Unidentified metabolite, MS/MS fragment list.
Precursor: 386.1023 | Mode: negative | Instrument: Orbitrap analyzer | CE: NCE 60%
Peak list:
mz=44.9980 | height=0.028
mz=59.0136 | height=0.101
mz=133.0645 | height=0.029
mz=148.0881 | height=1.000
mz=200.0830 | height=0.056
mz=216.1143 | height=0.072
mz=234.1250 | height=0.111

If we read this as [M+HCOO]-, the neutral should be 386.1023 - 44.9982 = 341.1041 Da.
Candidates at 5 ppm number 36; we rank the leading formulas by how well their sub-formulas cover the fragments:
C16H16N5O2P -0.2 ppm, 100%
C17H16ClN5O -0.7 ppm, 100%
C9H20ClN7O3S +1.2 ppm, 100%
C14H19N3O5S -1.3 ppm, 100%
C9H18Cl2FN9 -1.5 ppm, 100%
Fragments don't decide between C14H19N3O5S and C16H16N5O2P here. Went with C14H19N3O5S (-1.3 ppm, RDBE 7).
Peak-by-peak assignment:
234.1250 C12H16N3O2-, loss of C3H4O5S
216.1143 C12H14N3O-, loss of C3H6O6S
148.0881 C8H10N3-, loss of C7H10O7S
59.0136 C2H3O2-, loss of C13H17N3O5S; acetate or sugar cross-ring ion
The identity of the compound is CC(C)(OC(C)=O)C(=O)Nc1ccc2c(c1)N(C)S(=O)(=O)N2C, formula C14H19N3O5S.
